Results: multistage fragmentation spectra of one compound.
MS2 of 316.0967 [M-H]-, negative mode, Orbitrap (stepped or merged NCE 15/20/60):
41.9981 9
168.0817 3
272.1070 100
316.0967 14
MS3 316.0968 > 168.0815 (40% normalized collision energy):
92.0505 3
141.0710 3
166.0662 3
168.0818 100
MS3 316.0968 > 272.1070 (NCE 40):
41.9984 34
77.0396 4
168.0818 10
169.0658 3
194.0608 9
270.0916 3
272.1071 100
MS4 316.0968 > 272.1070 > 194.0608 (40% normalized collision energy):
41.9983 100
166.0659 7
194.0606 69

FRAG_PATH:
C20H14NO3- -(C8H4O3)-> C12H10N-
C20H14NO3- -(CO2)-> C19H14NO- -(C6H6)-> C13H8NO-
Question: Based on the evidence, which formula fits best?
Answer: C20H15NO3
Question: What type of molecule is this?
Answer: Benzenoids > Benzene and substituted derivatives > Anilides
Question: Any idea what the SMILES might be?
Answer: c1cccc(C(=O)O)c1C(=O)Nc1ccc(-c2ccccc2)cc1
Question: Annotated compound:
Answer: Kartogenin
